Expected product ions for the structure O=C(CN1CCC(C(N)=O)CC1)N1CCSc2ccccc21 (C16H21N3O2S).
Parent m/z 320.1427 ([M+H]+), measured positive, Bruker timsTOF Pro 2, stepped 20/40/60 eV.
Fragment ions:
Faint (up to 5%):
84.081 94.065 95.073 164.053
Moderate (5 to 30%):
96.081 98.060 112.076 124.076 303.117
Intense (over 30%):
141.103 320.143
